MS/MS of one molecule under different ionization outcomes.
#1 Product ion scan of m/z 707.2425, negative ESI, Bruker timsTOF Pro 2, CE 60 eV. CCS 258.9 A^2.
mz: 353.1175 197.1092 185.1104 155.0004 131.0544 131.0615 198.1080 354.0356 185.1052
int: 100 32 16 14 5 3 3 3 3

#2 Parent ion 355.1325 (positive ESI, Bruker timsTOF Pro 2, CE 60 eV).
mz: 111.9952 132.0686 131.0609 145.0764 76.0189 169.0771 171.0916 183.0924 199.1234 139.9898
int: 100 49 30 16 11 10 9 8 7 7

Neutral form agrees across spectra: 354.1249 from 707.2425 as [2M-H]-, 354.1252 from 355.1325 as [M+H]+.
What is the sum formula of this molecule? C19H19ClN4O
Main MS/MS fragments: from the [2M-H]- precursor, 353.1175 C19H18ClN4O-, 197.1092 C13H13N2-, 155.0004 C6H4ClN2O-, 131.0615 C8H7N2-
Which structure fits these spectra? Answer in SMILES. O=C(c1ccc(Cl)cn1)N1CCC(Cc2nc3ccccc3[nH]2)CC1
What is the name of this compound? 2-{[1-(5-chloropyridine-2-carbonyl)piperidin-4-yl]methyl}-1H-1,3-benzodiazole
